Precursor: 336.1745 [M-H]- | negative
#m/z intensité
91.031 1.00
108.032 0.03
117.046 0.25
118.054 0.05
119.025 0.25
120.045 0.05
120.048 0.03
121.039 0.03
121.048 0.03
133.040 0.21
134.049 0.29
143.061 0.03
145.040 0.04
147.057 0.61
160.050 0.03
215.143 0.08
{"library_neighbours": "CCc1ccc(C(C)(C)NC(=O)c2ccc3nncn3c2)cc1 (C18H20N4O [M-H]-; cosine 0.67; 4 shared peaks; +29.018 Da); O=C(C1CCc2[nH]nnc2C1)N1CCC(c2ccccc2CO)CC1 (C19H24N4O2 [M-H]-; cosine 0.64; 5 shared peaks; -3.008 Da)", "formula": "C17H27N3O2S", "fragments": "118.054 C7H6N2-; 117.046 C7H5N2-; 91.031 C5H3N2-", "smiles": "O=S(=O)(c1ccc(NC2CCN(CC=C)CC2)cn1)C(C)(C)C", "instrument": "Bruker timsTOF Pro 2", "collision_energy": "60 eV", "ccs": "190.2"}
